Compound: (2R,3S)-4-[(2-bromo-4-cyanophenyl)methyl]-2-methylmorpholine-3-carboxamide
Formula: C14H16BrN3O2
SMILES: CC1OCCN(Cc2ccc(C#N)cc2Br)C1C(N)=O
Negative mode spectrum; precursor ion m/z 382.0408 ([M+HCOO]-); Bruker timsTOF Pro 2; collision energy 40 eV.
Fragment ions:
**major (> 30 %)** 78.918 [Br-]
**moderate (5–30 %)** 141.046 [C9H5N2-] / 220.973 [C9H6BrN2-]
**minor (≤ 5 %)** 222.976
CCS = 177.2
